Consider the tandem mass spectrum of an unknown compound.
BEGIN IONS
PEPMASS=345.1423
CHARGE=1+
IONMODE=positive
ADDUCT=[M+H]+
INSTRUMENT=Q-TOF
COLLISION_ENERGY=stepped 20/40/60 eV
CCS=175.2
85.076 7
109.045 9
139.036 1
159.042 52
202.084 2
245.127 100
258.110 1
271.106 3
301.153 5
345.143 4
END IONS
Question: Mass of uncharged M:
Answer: 344.1348
Question: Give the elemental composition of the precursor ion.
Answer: C16H20F3N2O3+
Question: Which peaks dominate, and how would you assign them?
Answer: 245.127 C12H16F3N2+; 159.042 C8H6F3+; 109.045 C7H6F+
Question: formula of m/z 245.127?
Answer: C12H16F3N2+
Question: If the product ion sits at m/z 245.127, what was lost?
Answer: C4H4O3
Question: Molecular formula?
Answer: C16H19F3N2O3
Question: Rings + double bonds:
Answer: 7
Question: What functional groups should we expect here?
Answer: carboxylic acid; amide; tertiary amine; benzene ring; piperazine; trifluoromethyl
Question: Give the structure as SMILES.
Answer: C1CN(Cc2ccc(C(F)(F)F)cc2)CCN1C(=O)C(C)C(=O)O
